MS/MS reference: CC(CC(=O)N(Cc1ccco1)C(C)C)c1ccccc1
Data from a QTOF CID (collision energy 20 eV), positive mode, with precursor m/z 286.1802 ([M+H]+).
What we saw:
81.0335 <100%> [C5H5O+] 72.0808 <44%> [C4H10N+] 286.1805 <28%> [C18H24NO2+] 105.0703 <7%> [C8H9+] 140.1073 <5%> [C8H14NO+] 218.1540 <3%> [C14H20NO+]
